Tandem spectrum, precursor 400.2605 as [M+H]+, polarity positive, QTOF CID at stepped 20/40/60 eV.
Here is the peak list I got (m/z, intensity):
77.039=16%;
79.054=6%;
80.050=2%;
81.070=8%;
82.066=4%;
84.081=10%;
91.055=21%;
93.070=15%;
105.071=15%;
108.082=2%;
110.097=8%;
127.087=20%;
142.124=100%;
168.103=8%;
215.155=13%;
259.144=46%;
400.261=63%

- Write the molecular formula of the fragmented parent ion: C23H34N3O3+
- Assigned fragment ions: 259.144 C15H19N2O2+, 142.124 C8H16NO+, 127.087 C6H11N2O+, 91.055 C7H7+, 77.039 C6H5+
- Which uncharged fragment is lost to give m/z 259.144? C8H15NO
- Neutral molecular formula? C23H33N3O3
- What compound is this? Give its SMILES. COCC1(C2CC2)CN(C(=O)NC2CCN(C(=O)CCc3ccccc3)CC2)C1
